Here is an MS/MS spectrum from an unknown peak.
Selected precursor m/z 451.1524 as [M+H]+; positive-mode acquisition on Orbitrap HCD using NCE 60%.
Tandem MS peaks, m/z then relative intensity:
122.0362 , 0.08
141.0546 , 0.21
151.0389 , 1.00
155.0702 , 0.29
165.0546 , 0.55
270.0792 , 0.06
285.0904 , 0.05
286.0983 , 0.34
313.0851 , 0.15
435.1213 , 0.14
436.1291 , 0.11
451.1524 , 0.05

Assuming [M+H]+, what neutral mass results? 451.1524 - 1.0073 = 450.1451 Da.
Taking C24H23ClN4O3 from the 136 candidates at 5 ppm (-1.7 ppm error, RDBE 15).
Breaking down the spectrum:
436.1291 C23H21ClN4O3+, loss of a methyl radical (CH3)
435.1213 C23H20ClN4O3+, loss of CH4
313.0851 C16H14ClN4O+, loss of C8H10O2
285.0904 C15H14ClN4+, loss of C9H10O3
270.0792 C15H13ClN3+, loss of C9H11NO3
165.0546 C9H9O3+, loss of C15H15ClN4
151.0389 C8H7O3+, loss of C16H17ClN4
Here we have HhAntag, C24H23ClN4O3, whose SMILES is COc1cc(OC)cc(C(=O)Nc2ccc(Cl)c(-c3nc4ccc(N(C)C)cc4[nH]3)c2)c1.
